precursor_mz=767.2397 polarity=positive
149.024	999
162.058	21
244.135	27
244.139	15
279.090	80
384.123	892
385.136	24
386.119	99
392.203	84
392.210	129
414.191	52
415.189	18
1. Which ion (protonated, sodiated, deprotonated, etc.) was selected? [2M+H]+
2. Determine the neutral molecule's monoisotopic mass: 383.1151
3. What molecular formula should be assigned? C16H21N3O6S
4. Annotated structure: O=C(c1ccc2c(c1)OCO2)N1CCN(S(=O)(=O)N2CCOCC2)CC1
5. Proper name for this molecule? 4-{[4-(1,3-dioxaindane-5-carbonyl)piperazin-1-yl]sulfonyl}morpholine
6. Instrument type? Bruker timsTOF Pro 2
7. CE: stepped 20/40/60 eV
8. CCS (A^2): 273.7
